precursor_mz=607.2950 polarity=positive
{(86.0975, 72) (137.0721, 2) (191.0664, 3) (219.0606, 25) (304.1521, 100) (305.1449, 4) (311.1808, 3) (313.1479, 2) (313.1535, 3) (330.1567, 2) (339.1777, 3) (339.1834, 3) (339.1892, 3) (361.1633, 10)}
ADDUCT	[2M+H]+
FORMULA	C13H17N7O2
GROUPS	secondary amine
SMILES	CC(C)(C)C(NCc1ccon1)c1nc(-c2nnc[nH]2)no1
INSTRUMENT	Bruker timsTOF Pro 2
COLLISION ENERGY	stepped 20/40/60 eV
CCS	239.4
